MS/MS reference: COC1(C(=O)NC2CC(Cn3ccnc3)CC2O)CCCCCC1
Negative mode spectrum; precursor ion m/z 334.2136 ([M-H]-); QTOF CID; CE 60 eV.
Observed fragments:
67.0307 100 C3H3N2-
138.0954 7
218.1278 8 C12H16N3O-
